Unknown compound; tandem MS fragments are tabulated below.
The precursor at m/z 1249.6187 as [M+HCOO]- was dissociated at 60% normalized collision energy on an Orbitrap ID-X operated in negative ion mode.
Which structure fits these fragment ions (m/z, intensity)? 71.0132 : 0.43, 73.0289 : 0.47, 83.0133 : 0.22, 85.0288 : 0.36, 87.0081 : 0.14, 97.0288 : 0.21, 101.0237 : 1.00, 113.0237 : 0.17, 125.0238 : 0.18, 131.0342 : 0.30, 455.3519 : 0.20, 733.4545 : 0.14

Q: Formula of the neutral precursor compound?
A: C59H96O25
Q: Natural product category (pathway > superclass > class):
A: Terpenoids / Triterpenoids / Oleanane triterpenoids
Q: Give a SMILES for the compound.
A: CC1OC(OC2C(CO)OC(OCC3OC(OC(=O)C45CCC(C)(C)CC4C4=CCC6C7(C)CCC(OC8OCC(O)C(O)C8OC8OC(C)C(O)C(O)C8O)C(C)(C)C7CCC6(C)C4(C)CC5)C(O)C(O)C3O)C(O)C2O)C(O)C(O)C1O
Q: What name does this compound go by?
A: Hederasaponin B
